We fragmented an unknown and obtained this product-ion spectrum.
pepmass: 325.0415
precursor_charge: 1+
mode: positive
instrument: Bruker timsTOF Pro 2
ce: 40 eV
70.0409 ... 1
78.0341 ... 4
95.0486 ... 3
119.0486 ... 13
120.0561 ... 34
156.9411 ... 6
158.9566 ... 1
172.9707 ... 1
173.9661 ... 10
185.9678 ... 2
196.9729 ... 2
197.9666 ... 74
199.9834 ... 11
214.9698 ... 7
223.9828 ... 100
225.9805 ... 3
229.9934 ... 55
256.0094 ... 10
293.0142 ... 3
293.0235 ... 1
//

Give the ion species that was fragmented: [M+H]+
Neutral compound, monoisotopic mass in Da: 324.0334
Best-matching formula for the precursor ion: C11H14BrN6O+
Exercise: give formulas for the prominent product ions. 229.9934 C7H9BrN3O+, 223.9828 C8H7BrN3+, 199.9834 C6H7BrN3+, 197.9666 C6H5BrN3+, 120.0561 C6H6N3+
m/z 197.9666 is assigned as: C6H5BrN3+
The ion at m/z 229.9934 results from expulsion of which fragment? C4H5N3
State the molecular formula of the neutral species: C11H13BrN6O
What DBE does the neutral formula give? 8
Substructures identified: methoxy, aniline nitrogen, pyrrolidine, pyrimidine, aryl bromide
SMILES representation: COC1CC(c2ncn[nH]2)N(c2ncc(Br)cn2)C1
